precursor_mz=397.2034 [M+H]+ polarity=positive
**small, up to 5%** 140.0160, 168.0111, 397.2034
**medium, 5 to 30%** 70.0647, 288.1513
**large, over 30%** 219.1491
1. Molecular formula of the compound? C22H25FN4O2
2. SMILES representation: Cc1nc2cc(F)ccc2c(=O)n1CC1CCN(Cc2cc(C3CC3)on2)CC1
3. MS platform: Orbitrap ID-X
4. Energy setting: NCE 30
